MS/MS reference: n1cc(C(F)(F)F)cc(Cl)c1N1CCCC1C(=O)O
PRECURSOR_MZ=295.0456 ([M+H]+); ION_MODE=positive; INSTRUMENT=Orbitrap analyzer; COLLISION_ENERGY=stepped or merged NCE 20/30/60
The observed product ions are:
53.0385 0.04 / 197.9928 0.31 / 213.0636 0.05 / 225.0039 0.06 / 232.0137 0.03 / 234.0167 0.10 / 249.0398 1.00 / 295.0454 0.19
